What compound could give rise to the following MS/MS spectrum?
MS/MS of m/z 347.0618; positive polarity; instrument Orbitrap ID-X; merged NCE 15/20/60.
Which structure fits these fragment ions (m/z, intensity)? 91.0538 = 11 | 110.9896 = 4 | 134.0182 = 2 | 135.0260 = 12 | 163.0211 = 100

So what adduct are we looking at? [M+H]+
Fragment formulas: 163.0211 C9H7OS+; 135.0260 C8H7S+; 91.0538 C7H7+
How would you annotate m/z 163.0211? C9H7OS+
Anyone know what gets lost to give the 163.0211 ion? C8H9ClN2O
Suggest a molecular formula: C17H15ClN2O2S
Detected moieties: urea, benzene ring, furan, thiophene, aryl chloride
Structural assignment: O=C(NCc1ccc(Cl)cc1)NCc1ccc(-c2ccsc2)o1
